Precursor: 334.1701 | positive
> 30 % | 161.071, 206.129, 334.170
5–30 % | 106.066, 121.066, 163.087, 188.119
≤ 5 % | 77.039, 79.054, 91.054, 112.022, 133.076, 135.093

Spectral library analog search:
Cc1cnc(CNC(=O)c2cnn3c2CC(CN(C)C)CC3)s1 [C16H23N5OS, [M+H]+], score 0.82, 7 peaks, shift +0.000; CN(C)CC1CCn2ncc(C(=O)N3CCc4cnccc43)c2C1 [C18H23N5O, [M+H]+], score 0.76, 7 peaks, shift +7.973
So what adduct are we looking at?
[M+H]+
Assigned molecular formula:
C16H23N5OS
Assign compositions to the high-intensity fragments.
206.129 C11H16N3O+, 188.119 C11H14N3+, 163.087 C9H11N2O+, 161.071 C9H9N2O+, 135.093 C8H11N2+, 133.076 C8H9N2+, 106.066 C7H8N+
SMILES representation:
n12ncc(C(=O)NCc3csc(C)n3)c1CC(CN(C)C)CC2
Which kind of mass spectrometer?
Bruker timsTOF Pro 2
Which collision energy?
stepped 20/40/60 eV
CCS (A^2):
181.8
